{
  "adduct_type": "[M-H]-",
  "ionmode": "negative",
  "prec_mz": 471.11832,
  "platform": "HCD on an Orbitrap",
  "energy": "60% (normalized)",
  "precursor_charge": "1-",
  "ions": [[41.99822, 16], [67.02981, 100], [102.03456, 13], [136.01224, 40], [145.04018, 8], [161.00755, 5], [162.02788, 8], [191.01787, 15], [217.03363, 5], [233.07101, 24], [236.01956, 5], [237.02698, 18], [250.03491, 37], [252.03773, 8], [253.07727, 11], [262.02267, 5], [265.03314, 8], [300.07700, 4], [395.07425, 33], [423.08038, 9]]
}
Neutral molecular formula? C22H16F4N6O2. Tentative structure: c1(Cc2ccc(F)c(C(=O)N3CCn4nc(C(F)(F)F)nc4C3)c2)n[nH]c(=O)c2ccccc12. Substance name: Fluzoparib.
